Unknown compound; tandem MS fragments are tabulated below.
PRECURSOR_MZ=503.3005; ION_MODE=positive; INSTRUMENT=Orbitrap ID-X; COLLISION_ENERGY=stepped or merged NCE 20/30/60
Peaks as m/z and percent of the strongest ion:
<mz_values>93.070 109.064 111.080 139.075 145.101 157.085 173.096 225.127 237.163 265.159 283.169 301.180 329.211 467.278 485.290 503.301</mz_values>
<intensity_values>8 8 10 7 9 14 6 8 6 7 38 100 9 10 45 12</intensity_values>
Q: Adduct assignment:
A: [M+H-H2O]+
Q: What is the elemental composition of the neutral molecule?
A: C29H44O8
Q: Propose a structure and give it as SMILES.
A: CC1OC(=O)C(C)C1CC(O)C(C)(O)C1CCC2(O)C3=CC(=O)C4CC(O)C(O)CC4(C)C3CCC12C
Q: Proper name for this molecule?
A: Cyasterone
